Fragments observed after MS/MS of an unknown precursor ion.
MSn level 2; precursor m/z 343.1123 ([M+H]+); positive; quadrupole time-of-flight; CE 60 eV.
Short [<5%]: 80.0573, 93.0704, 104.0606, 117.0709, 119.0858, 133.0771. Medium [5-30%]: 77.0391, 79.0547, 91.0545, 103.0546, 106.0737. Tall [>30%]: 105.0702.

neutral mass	342.1038
precursor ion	C18H19N2O3S+
diagnostic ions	91.0545 = benzyl/tropylium; 77.0391 = phenyl
formula	C18H18N2O3S
name	3-(3-methylphenyl)-5-{[(3-methylphenyl)methanesulfonyl]methyl}-1,2,4-oxadiazole
smiles	Cc1cccc(CS(=O)(=O)Cc2nc(-c3cccc(C)c3)no2)c1
